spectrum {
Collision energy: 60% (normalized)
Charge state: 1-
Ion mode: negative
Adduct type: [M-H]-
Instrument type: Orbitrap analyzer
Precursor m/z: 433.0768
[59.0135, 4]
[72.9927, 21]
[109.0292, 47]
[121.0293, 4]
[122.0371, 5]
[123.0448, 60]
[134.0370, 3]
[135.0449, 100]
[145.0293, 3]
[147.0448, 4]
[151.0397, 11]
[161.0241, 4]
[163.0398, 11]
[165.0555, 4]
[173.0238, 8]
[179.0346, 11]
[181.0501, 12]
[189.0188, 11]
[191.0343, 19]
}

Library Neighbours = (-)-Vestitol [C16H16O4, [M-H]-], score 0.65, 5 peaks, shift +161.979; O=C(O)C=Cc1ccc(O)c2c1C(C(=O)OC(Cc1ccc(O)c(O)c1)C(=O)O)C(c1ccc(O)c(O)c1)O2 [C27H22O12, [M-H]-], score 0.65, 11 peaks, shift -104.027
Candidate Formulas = C20H18O11 (-1.9 ppm), C12H16ClF5N8S (+3.1 ppm), C22H12F2N4O4 (+3.3 ppm), C24H16ClF5 (-4.6 ppm); 161 CHNOPSFCl formulas within 5 ppm
Formula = C20H18O11
Class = Cinnamic acids and derivatives / Hydroxycinnamic acids and derivatives
Groups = carboxylic acid; ester; phenol; alcohol; benzene ring
Name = Fukinolic acid
Smiles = O=C(C=Cc1ccc(O)c(O)c1)OC(C(=O)O)C(O)(Cc1ccc(O)c(O)c1)C(=O)O
Main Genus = Actaea
